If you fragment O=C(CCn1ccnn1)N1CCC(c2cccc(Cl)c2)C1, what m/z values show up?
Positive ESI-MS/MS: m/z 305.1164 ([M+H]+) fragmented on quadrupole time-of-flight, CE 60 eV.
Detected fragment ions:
Intense (>30%): 115.0547 125.0157 128.0623 129.0702 130.0780 | Moderate (5-30%): 89.0391 103.0547 127.0547 165.0470 | Faint (<5%): 99.0000 102.0468 137.0155 150.0234 162.0107
CCS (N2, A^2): 167.6
